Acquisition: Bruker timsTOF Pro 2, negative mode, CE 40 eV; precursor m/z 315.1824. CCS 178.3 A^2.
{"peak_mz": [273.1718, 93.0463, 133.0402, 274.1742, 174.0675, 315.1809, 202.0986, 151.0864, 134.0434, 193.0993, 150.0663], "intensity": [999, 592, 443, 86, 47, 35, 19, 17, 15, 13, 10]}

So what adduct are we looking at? [M-H]-
Which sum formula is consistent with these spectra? C17H24N4O2
Title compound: 2-{1'-acetyl-[2,2'-bipyrrolidin]-1-yl}-N-(pyridin-3-yl)acetamide
Give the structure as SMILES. O=C(C)N1CCCC1C1CCCN1CC(=O)Nc1cccnc1
